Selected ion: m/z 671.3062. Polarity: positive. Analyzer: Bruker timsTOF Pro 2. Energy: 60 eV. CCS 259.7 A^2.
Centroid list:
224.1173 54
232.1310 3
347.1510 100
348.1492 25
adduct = [2M+Na]+
neutral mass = 324.1586
formula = C18H20N4O2
fragments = 224.1173 C14H14N3+
smiles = Cc1cc(CC(=O)Nc2nc3ccccc3n2C2CCCC2)no1
